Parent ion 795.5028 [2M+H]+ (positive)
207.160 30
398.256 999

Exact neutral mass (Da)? 397.2478
Which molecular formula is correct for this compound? C22H31N5O2
Which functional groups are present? urea, benzene ring, piperidine
Resolved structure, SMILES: CCCOc1ccc(CNC(=O)N2CCCCC2c2nnc3n2CCCC3)cc1
Which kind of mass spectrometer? Bruker timsTOF Pro 2
CE: 20 eV
CCS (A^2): 280.8
